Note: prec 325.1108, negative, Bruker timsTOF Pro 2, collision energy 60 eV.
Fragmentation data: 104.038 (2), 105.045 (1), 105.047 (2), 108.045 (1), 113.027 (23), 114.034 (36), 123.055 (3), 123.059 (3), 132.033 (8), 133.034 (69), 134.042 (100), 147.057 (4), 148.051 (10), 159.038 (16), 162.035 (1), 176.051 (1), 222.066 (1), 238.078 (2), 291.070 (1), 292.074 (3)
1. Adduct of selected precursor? [M-H]-
2. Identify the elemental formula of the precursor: C17H14FN4O2-
3. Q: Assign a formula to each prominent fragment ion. 159.038 C9H4FN2-, 148.051 C7H6N3O-, 134.042 C8H5FN-, 133.034 C8H4FN-, 114.034 C8H4N-
4. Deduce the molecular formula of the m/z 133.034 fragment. C8H4FN-
5. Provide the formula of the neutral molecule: C17H15FN4O2
6. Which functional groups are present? amide, benzene ring, indole, pyrimidine, aryl fluoride
7. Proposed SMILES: Cn1cnc2c(c1=O)CCN(C(=O)c1cc3cc(F)ccc3[nH]1)C2
